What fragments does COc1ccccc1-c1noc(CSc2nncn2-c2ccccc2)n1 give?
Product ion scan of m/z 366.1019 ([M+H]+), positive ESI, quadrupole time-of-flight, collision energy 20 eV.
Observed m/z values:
190.044|8%
218.039|100%
220.036|6%
366.102|8%
Ion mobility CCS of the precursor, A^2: 183.3
